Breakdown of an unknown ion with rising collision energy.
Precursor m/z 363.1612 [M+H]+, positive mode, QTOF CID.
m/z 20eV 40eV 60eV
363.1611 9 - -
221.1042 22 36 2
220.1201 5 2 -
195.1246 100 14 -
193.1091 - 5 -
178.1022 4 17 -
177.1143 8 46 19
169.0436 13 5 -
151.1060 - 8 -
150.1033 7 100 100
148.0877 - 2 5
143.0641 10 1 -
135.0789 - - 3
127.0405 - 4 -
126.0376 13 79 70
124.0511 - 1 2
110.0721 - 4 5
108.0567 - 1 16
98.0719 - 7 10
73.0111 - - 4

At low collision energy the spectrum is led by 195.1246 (C9H15N4O+); at high energy, 150.1033 (C8H12N3+) takes over.
Formula: C16H22N6O2S
Smiles: Cc1csc(C(C)NC(=O)NC2CCCN(c3ccn(C)n3)C2=O)n1
